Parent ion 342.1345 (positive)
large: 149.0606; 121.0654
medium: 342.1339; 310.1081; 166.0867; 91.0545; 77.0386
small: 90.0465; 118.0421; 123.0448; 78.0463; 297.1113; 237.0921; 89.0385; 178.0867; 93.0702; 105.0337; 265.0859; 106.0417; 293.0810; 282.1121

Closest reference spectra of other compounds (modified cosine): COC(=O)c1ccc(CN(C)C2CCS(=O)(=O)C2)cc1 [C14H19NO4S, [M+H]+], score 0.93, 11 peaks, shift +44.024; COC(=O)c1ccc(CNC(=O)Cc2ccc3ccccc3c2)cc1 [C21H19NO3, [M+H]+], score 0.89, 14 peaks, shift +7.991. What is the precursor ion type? [M+H]+. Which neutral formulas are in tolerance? C19H19NO5 (+2.6 ppm), C14H19F4NO4 (+6.5 ppm), C19H20ClN3O (-6.6 ppm); 58 CHNOPSFCl formulas within 10 ppm. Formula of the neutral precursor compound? C19H19NO5. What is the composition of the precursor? C19H20NO5+. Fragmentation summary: 310.1081 C18H16NO4+, 166.0867 C9H12NO2+, 149.0606 C9H9O2+, 121.0654 C8H9O+, 118.0421 C8H6O+, 91.0545 C7H7+, 90.0465 C7H6+, 77.0386 C6H5+. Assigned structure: COC(=O)c1ccc(CNC(=O)Cc2ccc3c(c2)OCCO3)cc1. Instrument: Bruker timsTOF Pro 2. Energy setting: stepped 20/40/60 eV. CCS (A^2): 189.1.
